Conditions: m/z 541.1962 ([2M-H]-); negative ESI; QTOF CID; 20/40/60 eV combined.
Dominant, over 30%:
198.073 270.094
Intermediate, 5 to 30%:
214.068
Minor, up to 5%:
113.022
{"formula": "C13H15F2NO3", "rdbe": "6", "groups": "carboxylic acid, amide, benzene ring, aryl fluoride", "smiles": "CCC(=O)N(CCC(=O)O)Cc1ccc(F)c(F)c1", "name": "3-{N-[(3,4-difluorophenyl)methyl]propanamido}propanoic acid"}
